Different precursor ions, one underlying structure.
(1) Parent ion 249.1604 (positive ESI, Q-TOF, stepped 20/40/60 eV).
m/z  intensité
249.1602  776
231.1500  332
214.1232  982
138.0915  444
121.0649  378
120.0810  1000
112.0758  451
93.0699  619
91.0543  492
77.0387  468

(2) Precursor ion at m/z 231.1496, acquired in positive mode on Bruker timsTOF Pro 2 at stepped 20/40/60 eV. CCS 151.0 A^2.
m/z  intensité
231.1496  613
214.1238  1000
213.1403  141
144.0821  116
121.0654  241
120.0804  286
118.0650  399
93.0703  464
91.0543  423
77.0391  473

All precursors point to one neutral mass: 248.1531 from 249.1604 as [M+H]+; 248.1529 from 231.1496 as [M+H-H2O]+.
Elemental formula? C14H20N2O2
Which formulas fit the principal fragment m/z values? from the [M+H-H2O]+ precursor, 214.1238 C14H16NO+; 118.0650 C8H8N+; 93.0703 C7H9+; 91.0543 C7H7+; 77.0391 C6H5+
Please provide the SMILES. NC1CCC(C(=O)NCc2ccccc2CO)C1
